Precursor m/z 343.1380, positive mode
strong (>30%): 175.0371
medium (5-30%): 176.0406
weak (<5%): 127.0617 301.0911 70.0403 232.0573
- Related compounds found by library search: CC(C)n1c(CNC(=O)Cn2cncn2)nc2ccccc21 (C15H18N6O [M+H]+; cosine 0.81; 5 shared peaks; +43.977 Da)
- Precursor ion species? [M+H]+
- Formula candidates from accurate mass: C10H23FN6O2S2 (-0.2 ppm), C15H17F3N4O2 (+1.1 ppm), C14H21F3O6 (+5.0 ppm), C13H25ClFN2O3P (+9.3 ppm), C14H19FN4O5 (-9.4 ppm); 69 CHNOPSFCl formulas within 10 ppm
- State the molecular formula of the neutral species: C15H17F3N4O2
- Exercise: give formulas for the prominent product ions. 301.0911 C12H12F3N4O2+; 175.0371 C8H6F3O+; 127.0617 C4H7N4O+
- Canonical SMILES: CC(C)Oc1ccc(CNC(=O)Cn2cncn2)c(C(F)(F)F)c1
- MS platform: Bruker timsTOF Pro 2
- Collision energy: 40 eV
- Collision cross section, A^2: 188.2
